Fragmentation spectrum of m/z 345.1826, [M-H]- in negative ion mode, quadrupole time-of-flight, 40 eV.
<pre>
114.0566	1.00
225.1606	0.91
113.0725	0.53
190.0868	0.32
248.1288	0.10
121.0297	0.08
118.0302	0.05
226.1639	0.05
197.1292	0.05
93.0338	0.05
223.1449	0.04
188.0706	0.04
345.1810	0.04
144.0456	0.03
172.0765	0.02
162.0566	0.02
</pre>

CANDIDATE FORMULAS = C19H26N2O4 (+1.8 ppm), C16H30ClF3O2 (+3.6 ppm), C24H26O2 (-9.8 ppm); 38 CHNOPSFCl formulas within 10 ppm
FORMULA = C19H26N2O4
FRAGMENTS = 225.1606 C12H21N2O2-; 197.1292 C10H17N2O2-; 190.0868 C11H12NO2-; 121.0297 C7H5O2-; 118.0302 C7H4NO-; 114.0566 C5H8NO2-; 113.0725 C5H9N2O-; 93.0338 C6H5O-
SMILES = O1CCCC1C(CC)NC(=O)C1CCCN1C(=O)c1ccccc1O
